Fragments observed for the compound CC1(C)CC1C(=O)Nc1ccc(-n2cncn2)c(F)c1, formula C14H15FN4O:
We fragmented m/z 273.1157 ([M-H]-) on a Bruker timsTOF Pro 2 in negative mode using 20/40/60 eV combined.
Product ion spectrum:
88.0198:2[C6H2N-] 115.0309:12 135.0368:63 157.0524:5[C8H5N4-] 177.0583:77[C8H6FN4-] 273.1163:100[C14H14FN4O-]
